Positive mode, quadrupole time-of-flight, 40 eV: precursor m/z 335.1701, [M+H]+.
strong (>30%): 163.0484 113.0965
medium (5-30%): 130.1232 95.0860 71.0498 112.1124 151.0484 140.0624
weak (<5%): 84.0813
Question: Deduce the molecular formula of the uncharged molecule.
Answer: C14H21F3N4O2
Question: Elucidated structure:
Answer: CCC(NC(=O)NCc1cn(C)nc1C(F)(F)F)C1CCCO1
